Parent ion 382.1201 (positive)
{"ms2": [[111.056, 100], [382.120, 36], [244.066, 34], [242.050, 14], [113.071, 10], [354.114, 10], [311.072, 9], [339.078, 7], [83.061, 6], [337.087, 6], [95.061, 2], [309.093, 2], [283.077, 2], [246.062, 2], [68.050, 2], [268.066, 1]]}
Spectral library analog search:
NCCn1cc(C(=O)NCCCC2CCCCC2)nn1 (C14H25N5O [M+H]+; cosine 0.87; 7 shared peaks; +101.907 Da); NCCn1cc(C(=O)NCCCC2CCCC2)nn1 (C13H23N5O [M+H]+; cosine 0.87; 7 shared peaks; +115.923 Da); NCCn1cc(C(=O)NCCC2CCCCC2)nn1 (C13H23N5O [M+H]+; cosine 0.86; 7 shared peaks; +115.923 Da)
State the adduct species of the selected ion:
[M+H]+
Which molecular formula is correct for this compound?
C17H21Cl2N5O
Calculated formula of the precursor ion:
C17H22Cl2N5O+
What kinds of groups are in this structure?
amide, primary amine, benzene ring, piperidine, aryl chloride
Tentative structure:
NCCn1cc(C(=O)N2CCC(Cc3cc(Cl)ccc3Cl)CC2)nn1
MS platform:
Bruker timsTOF Pro 2
Energy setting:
20 eV
Collision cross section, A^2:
194.9
